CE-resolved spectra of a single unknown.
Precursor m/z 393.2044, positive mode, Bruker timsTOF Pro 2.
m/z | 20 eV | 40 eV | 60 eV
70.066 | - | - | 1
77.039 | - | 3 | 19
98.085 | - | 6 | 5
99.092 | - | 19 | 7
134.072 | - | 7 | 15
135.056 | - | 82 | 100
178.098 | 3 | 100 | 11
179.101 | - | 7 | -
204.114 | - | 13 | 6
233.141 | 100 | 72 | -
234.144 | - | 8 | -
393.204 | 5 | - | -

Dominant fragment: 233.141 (C12H17N4O+) at low energy, 135.056 (C7H7N2O+) at high energy.
1. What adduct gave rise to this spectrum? [M+H]+
2. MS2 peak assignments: 233.141 C12H17N4O+, 204.114 C11H14N3O+, 178.098 C9H12N3O+, 135.056 C7H7N2O+, 134.072 C7H8N3+, 99.092 C5H11N2+, 77.039 C6H5+
3. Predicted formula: C21H24N6O2
4. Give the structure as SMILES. o1nc(-c2ccccc2C)nc1CN1CCN(C(=O)c2cc(C3CC3)[nH]n2)CC1
